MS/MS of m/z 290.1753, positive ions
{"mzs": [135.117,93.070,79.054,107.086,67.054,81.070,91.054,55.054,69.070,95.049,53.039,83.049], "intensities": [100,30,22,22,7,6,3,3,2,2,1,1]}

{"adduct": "[M+H]+", "neutral_mass": "289.1678", "formula": "C17H23NO3", "fragments": "135.117 C10H15+; 107.086 C8H11+; 93.070 C7H9+; 81.070 C6H9+; 79.054 C6H7+; 67.054 C5H7+", "groups": "amide; methoxy; furan", "name": "N-(adamantan-1-yl)-5-(methoxymethyl)furan-2-carboxamide", "smiles": "COCc1ccc(C(=O)NC23CC4CC(CC(C4)C2)C3)o1", "instrument": "Orbitrap ID-X", "collision_energy": "NCE 60"}
